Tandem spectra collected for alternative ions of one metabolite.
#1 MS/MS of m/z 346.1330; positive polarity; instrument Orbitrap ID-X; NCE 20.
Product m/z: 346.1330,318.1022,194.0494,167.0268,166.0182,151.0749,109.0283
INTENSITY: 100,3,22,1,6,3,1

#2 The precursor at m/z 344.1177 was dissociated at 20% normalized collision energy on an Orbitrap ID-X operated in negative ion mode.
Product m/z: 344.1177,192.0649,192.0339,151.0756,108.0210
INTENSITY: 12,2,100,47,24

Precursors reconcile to 345.1257 from 346.1330 as [M+H]+; 345.1250 from 344.1177 as [M-H]-.
Anyone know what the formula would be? C16H19N5O2S. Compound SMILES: CCCOc1ccc(OCCSc2nc3ncnc(N)c3[nH]2)cc1.
